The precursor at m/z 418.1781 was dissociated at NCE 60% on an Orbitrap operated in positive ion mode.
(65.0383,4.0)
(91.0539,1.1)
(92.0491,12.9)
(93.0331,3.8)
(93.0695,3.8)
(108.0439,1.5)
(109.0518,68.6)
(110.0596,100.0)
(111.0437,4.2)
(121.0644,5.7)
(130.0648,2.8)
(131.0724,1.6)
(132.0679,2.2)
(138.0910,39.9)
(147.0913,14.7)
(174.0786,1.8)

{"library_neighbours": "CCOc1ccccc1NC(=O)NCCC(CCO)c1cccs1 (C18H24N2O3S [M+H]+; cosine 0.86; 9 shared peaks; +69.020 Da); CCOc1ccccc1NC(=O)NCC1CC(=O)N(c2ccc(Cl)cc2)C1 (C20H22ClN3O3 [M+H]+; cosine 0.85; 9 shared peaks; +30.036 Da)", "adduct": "[M+H]+", "neutral_mass": "417.1722", "formula": "C21H27N3O4S", "fragments": "147.0913 C9H11N2+; 138.0910 C8H12NO+; 121.0644 C8H9O+; 110.0596 C6H8NO+; 109.0518 C6H7NO+; 93.0695 C7H9+; 92.0491 C6H6N+; 65.0383 C5H5+", "groups": "aniline nitrogen, sulfonamide, urea, benzene ring", "smiles": "CCCS(=O)(=O)N1CCCc2cc(NC(=O)Nc3ccccc3OCC)ccc21"}
